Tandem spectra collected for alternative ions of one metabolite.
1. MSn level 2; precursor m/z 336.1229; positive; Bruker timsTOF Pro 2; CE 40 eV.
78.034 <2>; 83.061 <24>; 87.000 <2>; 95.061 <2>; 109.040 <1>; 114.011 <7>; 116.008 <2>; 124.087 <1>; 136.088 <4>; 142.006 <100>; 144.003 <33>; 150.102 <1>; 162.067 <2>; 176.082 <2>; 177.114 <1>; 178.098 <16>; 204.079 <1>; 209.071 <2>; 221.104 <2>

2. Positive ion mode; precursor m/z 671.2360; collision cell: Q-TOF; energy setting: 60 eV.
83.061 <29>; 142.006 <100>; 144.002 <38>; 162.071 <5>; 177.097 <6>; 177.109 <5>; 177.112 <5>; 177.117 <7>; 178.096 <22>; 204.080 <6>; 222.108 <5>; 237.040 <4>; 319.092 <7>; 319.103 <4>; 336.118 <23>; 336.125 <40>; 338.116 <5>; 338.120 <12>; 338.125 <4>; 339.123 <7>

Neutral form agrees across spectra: 335.1156 from 336.1229 as [M+H]+, 335.1144 from 671.2360 as [2M+H]+.
Formula	C15H18ClN5O2
Fragments	from the [M+H]+ precursor, 178.098 C9H12N3O+, 142.006 C6H5ClNO+, 136.088 C7H10N3+, 114.011 C5H5ClN+, 83.061 C4H7N2+
Name	4-chloro-1-methyl-N-[(2R,3R)-2-(1-methyl-1H-imidazol-5-yl)-6-oxopiperidin-3-yl]-1H-pyrrole-2-carboxamide
Smiles	c1c(Cl)cc(C(=O)NC2CCC(=O)NC2c2cncn2C)n1C
